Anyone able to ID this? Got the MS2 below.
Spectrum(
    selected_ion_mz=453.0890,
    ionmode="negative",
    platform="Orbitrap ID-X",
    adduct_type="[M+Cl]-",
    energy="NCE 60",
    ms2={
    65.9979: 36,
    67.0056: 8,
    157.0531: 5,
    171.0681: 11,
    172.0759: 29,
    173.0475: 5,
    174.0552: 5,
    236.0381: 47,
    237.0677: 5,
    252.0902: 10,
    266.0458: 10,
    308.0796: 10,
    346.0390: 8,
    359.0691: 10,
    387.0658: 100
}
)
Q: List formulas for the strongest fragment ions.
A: 387.0658 C18H15N2O6S-, 236.0381 C11H10NO3S-, 172.0759 C11H10NO-
Q: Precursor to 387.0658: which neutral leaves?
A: C2H7Cl
Q: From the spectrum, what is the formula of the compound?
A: C20H22N2O6S
Q: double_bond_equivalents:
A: 11
Q: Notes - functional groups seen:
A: methoxy; aniline nitrogen; sulfonamide; benzene ring
Q: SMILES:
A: COc1cc(NS(=O)(=O)c2ccc(-c3c(C)noc3C)cc2)cc(OC)c1OC
Q: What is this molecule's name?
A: 4-(3,5-DIMETHYL-1,2-OXAZOL-4-YL)-N-(3,4,5-TRIMETHOXYPHENYL)BENZENE-1-SULFONAMIDE
